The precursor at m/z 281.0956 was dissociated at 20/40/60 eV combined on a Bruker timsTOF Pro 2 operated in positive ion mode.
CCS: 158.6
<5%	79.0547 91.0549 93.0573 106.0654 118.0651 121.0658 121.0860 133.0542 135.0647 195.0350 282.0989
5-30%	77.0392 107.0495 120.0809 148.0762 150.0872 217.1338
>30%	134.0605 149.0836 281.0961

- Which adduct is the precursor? [M+H]+
- What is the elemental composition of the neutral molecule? C13H16N2O3S
- Please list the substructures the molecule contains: aniline nitrogen; nitrile; sulfonamide; benzene ring
- Which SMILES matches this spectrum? Cc1ccc2c(c1)OCCN2S(=O)(=O)CCCC#N
